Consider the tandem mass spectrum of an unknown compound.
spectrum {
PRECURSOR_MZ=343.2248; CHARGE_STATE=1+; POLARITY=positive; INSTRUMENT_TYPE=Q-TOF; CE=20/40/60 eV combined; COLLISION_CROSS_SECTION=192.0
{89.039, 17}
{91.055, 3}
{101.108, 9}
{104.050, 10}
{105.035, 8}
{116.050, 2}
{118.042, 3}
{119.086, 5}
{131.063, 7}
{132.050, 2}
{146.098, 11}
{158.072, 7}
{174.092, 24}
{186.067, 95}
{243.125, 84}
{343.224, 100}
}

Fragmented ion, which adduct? [M+H]+. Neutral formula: C18H26N6O. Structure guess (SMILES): CC(CNC(=O)c1ccc(Cn2cncn2)cc1)N1CCN(C)CC1.
